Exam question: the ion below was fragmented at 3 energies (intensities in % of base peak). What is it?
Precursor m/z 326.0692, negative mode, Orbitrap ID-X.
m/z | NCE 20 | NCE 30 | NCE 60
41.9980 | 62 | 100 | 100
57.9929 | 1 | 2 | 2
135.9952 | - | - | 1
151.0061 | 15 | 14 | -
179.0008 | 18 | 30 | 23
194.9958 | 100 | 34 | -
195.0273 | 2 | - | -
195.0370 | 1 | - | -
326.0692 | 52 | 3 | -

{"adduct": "[M-H]-", "fragments": "41.9980 CNO-", "formula": "C17H14ClN3O2", "smiles": "Cc1ccc(-c2nonc2NC(=O)c2cccc(Cl)c2)cc1C"}
